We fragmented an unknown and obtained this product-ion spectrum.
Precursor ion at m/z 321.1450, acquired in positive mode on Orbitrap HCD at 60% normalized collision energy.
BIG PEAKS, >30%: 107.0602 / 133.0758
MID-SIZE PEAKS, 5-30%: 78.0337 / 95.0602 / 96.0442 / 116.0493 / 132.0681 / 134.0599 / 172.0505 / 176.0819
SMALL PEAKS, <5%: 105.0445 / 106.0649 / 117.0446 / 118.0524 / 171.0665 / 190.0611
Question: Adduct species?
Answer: [M+H]+
Question: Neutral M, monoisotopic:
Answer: 320.1386
Question: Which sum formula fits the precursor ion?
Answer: C17H17N6O+
Question: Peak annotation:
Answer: 172.0505 C9H6N3O+, 133.0758 C8H9N2+, 107.0602 C6H7N2+
Question: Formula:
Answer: C17H16N6O
Question: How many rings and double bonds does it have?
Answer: 13
Question: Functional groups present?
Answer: amide, benzene ring, pyridine
Question: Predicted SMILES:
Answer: O=C(NC1CN(c2ccccn2)C1)c1cnn(-c2ccccc2)n1
